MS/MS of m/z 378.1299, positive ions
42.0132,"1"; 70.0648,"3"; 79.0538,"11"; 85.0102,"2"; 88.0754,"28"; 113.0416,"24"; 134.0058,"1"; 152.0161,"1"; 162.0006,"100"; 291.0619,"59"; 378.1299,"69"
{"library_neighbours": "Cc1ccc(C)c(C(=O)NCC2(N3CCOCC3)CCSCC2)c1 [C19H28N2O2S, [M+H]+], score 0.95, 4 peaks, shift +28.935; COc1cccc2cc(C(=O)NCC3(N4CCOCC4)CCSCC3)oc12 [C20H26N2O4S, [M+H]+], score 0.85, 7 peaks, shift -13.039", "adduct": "[M+H]+", "neutral_mass": "377.1232", "formula": "C18H23N3O2S2", "fragments": "291.0619 C14H15N2OS2+; 162.0006 C8H4NOS+; 113.0416 C6H9S+; 88.0754 C4H10NO+; 70.0648 C4H8N+", "smiles": "O=C(NCC1(N2CCOCC2)CCSCC1)c1ccc2ncsc2c1", "instrument": "Orbitrap ID-X", "collision_energy": "merged NCE 20/30/60"}
